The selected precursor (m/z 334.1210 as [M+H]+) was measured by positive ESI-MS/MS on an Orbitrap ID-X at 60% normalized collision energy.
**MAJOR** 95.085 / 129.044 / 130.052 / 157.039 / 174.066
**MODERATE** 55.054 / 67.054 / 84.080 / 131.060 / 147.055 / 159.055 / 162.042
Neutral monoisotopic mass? 333.1147
Give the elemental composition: C16H19N3O3S
Tentative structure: CC1(C)CC(NC(=O)c2ccnc3ccncc23)CCS1(=O)=O
